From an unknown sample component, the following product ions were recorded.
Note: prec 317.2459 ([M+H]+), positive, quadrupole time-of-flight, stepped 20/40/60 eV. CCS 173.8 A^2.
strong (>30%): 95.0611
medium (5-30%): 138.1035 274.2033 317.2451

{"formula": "C17H28N6", "smiles": "c1c(CN(C)CC2CCCN(C)C2c2ccnn2C)cnn1C"}
